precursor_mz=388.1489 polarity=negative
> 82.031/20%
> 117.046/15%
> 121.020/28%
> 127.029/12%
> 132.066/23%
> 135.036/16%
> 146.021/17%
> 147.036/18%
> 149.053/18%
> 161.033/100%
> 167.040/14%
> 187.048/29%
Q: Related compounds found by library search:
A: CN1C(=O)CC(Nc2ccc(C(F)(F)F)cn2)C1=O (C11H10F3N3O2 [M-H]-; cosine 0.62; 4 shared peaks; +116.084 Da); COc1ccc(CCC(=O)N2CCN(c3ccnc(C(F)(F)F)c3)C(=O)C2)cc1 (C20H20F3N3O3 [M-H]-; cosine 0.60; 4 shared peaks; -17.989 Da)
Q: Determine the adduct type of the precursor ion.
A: [M-H]-
Q: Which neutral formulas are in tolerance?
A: C17H22F3N3O4 (-0.2 ppm), C15H24F5N3OS (+0.4 ppm), C20H21F2N3O3 (+2.8 ppm), C28H20FN (-4.6 ppm), C20H27N3OS2 (-8.7 ppm); 102 CHNOPSFCl formulas within 10 ppm
Q: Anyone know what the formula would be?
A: C17H22F3N3O4
Q: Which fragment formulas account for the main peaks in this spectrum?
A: 187.048 C8H6F3N2-, 161.033 C6H4F3N2-, 149.053 C8H6FN2-, 147.036 C8H4FN2-, 135.036 C7H4FN2-, 132.066 C5H10NO3-, 121.020 C6H2FN2-
Q: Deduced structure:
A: COCCN(CC(=O)O)C(=O)C1CCCN(c2ncccc2C(F)(F)F)C1
Q: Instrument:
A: Bruker timsTOF Pro 2
Q: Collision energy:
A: 60 eV
Q: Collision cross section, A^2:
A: 188.1
